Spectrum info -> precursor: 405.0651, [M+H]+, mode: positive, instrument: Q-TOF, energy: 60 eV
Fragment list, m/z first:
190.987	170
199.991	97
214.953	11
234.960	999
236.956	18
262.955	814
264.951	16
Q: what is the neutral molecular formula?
C17H16ClF3N2O2S
Fragment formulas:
262.955 C10H3ClF3OS+; 234.960 C9H3ClF3S+
Loss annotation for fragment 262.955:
C7H14N2O
Which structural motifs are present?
amide, benzene ring, piperidine, thiophene, trifluoromethyl, aryl chloride
What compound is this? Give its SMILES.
NC(=O)CC1CCN(C(=O)c2sc3cc(C(F)(F)F)ccc3c2Cl)CC1
